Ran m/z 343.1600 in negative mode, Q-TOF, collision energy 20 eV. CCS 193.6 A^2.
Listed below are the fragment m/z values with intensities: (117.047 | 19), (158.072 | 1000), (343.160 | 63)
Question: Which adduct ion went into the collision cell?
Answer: [M-H]-
Question: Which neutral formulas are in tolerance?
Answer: C18H24N4OS (+0.6 ppm), C15H25FN4O2S (-2.8 ppm), C19H25N2O2P (+5.6 ppm), C10H23ClF2N8O (+6.2 ppm), C14H26F2O7 (+7.6 ppm); 49 CHNOPSFCl formulas within 10 ppm
Question: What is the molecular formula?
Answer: C18H24N4OS
Question: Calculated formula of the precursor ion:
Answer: C18H23N4OS-
Question: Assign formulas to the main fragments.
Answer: 158.072 C9H8N3-
Question: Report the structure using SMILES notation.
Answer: c12ccccc1c(N)nc(CSC(C)C(=O)N1CCCCCC1)n2
Question: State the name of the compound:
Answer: 2-{[(4-aminoquinazolin-2-yl)methyl]sulfanyl}-1-(azepan-1-yl)propan-1-one
